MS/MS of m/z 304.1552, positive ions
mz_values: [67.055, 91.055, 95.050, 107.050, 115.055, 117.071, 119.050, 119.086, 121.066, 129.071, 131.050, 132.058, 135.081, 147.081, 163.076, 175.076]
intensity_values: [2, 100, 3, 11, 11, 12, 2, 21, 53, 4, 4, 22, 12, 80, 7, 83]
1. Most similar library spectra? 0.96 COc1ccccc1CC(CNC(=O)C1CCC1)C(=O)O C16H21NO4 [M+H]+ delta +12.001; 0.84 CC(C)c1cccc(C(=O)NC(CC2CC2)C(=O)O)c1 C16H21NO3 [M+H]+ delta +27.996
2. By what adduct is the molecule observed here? [M+H]+
3. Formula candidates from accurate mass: C10H18F5N5 (-1.0 ppm), C17H21NO4 (+2.9 ppm), C15H23F2NOS (+3.6 ppm), C12H21F4NO3 (+7.1 ppm), C7H23Cl2N9 (+8.5 ppm); 23 CHNOPSFCl formulas within 10 ppm
4. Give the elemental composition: C17H21NO4
5. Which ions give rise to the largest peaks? 175.076 C11H11O2+, 147.081 C10H11O+, 91.055 C7H7+
6. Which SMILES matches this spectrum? O=C(NCC(Cc1ccccc1OC)C(=O)O)C1CC=CC1
7. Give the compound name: 3-[(cyclopent-3-en-1-yl)formamido]-2-[(2-methoxyphenyl)methyl]propanoic acid
8. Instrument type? Bruker timsTOF Pro 2
9. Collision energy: 40 eV
10. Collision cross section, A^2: 166.7
